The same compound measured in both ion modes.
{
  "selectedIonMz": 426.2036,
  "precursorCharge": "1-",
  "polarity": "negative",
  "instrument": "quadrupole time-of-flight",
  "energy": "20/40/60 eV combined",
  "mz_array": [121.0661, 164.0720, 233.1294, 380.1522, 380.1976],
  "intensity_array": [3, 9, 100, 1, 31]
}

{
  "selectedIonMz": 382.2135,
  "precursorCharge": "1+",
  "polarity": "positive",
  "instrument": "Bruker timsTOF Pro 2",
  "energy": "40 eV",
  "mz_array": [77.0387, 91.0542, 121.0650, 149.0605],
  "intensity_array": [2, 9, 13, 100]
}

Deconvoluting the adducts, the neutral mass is 381.2054 from 426.2036 as [M+HCOO]-, 381.2062 from 382.2135 as [M+H]+.
formula: C22H27N3O3
fragments: from the [M+H]+ precursor, 149.0605 C9H9O2+, 121.0650 C8H9O+, 91.0542 C7H7+
smiles: COc1cc(C(=O)N2CCN(C(=O)NCCc3ccccc3)CC2)ccc1C
